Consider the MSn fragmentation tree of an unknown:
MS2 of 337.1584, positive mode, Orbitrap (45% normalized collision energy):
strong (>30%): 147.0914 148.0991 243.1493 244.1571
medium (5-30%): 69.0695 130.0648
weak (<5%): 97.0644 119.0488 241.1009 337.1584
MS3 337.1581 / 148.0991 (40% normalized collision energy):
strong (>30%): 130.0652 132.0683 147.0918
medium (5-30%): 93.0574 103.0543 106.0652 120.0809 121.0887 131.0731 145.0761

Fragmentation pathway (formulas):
C17H25N2O3S+, minus C8H13O3S gives C9H12N2+
adduct	[M+H]+
formula	C17H24N2O3S
smiles	c1cc2c(cc1NC(=O)C1CCCC1)N(S(=O)(=O)CC)CCC2
